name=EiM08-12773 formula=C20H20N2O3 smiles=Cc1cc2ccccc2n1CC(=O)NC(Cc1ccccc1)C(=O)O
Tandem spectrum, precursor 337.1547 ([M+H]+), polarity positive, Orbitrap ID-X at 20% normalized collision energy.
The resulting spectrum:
144.081(100) <C10H10N+> | 149.071(15) | 166.086(3) <C9H12NO2+> | 250.086(24) | 291.149(18) <C19H19N2O+> | 337.154(54) <C20H21N2O3+>
